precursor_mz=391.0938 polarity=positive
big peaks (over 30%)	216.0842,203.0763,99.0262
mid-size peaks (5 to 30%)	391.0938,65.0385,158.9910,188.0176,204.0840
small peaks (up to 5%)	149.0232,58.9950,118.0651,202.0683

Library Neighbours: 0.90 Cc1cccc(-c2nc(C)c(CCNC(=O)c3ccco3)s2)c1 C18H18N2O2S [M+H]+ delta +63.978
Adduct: [M+H]+
Candidate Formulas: C19H19FN2O2S2 (-1.7 ppm), C21H20ClFO2S (+2.2 ppm), C20H23O2PS2 (-3.0 ppm), C21H14N2O6 (+3.4 ppm); 99 CHNOPSFCl formulas within 5 ppm
Formula: C19H19FN2O2S2
Fragments: 216.0842 C13H14NS+; 203.0763 C12H13NS+; 99.0262 C5H7S+
Smiles: Cc1cccc(-c2nc(C)c(CCNS(=O)(=O)c3ccccc3F)s2)c1
Instrument: Orbitrap ID-X
Collision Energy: 45% (normalized)
